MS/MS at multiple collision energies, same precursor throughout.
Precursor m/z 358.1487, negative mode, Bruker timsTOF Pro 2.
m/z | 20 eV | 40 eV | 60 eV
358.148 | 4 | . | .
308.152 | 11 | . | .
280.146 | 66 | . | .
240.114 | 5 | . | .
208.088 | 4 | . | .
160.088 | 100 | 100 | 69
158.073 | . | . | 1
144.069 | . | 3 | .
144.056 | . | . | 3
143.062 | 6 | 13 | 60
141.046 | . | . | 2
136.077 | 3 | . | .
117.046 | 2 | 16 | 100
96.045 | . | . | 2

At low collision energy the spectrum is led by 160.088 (C9H10N3-); at high energy, 117.046 (C7H5N2-) takes over.
Adduct	[M-H]-
Fragments	308.152 C17H18N5O-, 280.146 C17H18N3O-, 160.088 C9H10N3-, 143.062 C9H7N2-, 117.046 C7H5N2-
Formula	C18H19F2N5O
Smiles	C#CCCC1(CCC(=O)NC(C)c2nc3ccccc3n2C(F)F)N=N1
